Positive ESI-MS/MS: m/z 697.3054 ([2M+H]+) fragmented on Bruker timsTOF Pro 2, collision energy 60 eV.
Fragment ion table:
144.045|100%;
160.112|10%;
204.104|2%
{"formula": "C21H20N2O3", "fragments": "160.112 C11H14N+; 144.045 C9H6NO+", "smiles": "O=C(c1cccc2cc[nH]c12)N1CCC(C(=O)O)(c2ccccc2)CC1"}
